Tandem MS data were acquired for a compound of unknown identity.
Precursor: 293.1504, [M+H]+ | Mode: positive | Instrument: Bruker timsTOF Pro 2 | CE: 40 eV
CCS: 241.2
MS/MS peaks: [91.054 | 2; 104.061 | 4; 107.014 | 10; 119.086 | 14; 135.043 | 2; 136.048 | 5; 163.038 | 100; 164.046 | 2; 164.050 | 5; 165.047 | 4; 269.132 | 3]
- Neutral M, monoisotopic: 292.1423
- Give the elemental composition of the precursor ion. C15H21N2O4+
- Which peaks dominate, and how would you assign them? 163.038 C9H7O3+, 107.014 C6H3O2+, 104.061 C8H8+
- m/z 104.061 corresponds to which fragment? C8H8+
- Loss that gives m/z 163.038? C6H14N2O
- Formula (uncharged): C15H20N2O4
- What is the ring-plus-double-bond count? 7
- Substructures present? amide; benzene ring
- Which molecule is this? 2-[(2,3-dihydro-1,4-benzodioxin-6-yl)formamido]-N-ethyl-N-methylpropanamide
- Connectivity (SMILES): CCN(C)C(=O)C(C)NC(=O)c1ccc2c(c1)OCCO2
